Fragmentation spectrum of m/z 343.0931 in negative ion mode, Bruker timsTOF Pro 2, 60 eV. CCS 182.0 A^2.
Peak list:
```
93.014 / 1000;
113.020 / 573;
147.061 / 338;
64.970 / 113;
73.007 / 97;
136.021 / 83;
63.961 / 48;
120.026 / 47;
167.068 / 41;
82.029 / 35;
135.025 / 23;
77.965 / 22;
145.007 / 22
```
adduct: [M-H]-
fragments: 147.061 C10H8F-, 113.020 C6H3F2-, 93.014 C6H2F-, 73.007 C6H-, 64.970 HO2S-
formula: C15H18F2N2O3S
groups: sulfonamide; benzene ring; aryl fluoride
smiles: CC(C)(C)C(NS(=O)(=O)Cc1ccon1)c1ccc(F)cc1F
name: N-[1-(2,4-difluorophenyl)-2,2-dimethylpropyl]-1-(1,2-oxazol-3-yl)methanesulfonamide
